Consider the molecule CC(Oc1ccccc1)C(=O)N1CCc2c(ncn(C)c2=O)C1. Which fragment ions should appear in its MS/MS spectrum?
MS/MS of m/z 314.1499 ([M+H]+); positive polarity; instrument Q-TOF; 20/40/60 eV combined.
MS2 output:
strong (>30%): 121.065 [C8H9O+] 164.083 [C8H10N3O+] 166.098 [C8H12N3O+] 314.151 [C17H20N3O3+]
medium (5-30%): 77.039 [C6H5+] 80.050 [C5H6N+] 93.070 [C7H9+] 95.061 [C5H7N2+] 107.061 [C6H7N2+] 123.056 [C6H7N2O+] 137.071 [C7H9N2O+] 149.071 [C8H9N2O+] 150.068 [C7H8N3O+] 192.114 [C10H14N3O+] 220.108 [C11H14N3O2+] 221.116
weak (<5%): 148.064 [C8H8N2O+]
